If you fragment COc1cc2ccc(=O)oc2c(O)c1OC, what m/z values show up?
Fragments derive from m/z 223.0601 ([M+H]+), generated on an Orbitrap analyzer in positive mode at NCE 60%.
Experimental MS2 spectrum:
BEGIN PEAKS
pico 77.038 intens. 11 "C6H5+"
pico 78.046 intens. 100
pico 79.054 intens. 13
pico 89.038 intens. 10
pico 95.049 intens. 17
pico 105.033 intens. 35
pico 106.041 intens. 37
pico 107.049 intens. 39
pico 123.044 intens. 18
pico 133.029 intens. 33 "C8H5O2+"
pico 134.036 intens. 63 "C8H6O2+"
pico 135.044 intens. 12 "C8H7O2+"
pico 150.031 intens. 15 "C8H6O3+"
pico 161.024 intens. 14 "C9H5O3+"
pico 162.031 intens. 68 "C9H6O3+"
pico 165.018 intens. 10 "C8H5O4+"
pico 178.027 intens. 10 "C9H6O4+"
pico 179.034 intens. 16 "C9H7O4+"
pico 207.029 intens. 20 "C10H7O5+"
END PEAKS
